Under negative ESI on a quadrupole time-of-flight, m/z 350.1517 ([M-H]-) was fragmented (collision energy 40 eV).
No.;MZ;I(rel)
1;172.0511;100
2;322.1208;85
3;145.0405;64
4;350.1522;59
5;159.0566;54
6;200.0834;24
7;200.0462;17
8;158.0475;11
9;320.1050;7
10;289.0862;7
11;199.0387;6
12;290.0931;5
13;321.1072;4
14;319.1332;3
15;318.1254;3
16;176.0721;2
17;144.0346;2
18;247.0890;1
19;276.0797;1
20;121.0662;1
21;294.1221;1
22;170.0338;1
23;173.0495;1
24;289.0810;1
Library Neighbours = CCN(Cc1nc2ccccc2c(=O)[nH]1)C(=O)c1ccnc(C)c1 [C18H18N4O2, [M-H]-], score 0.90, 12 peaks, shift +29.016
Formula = C20H21N3O3
Smiles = CCN(Cc1nc2ccccc2c(=O)[nH]1)C(=O)c1cccc(COC)c1
Name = N-ethyl-3-(methoxymethyl)-N-[(4-oxo-3,4-dihydroquinazolin-2-yl)methyl]benzamide
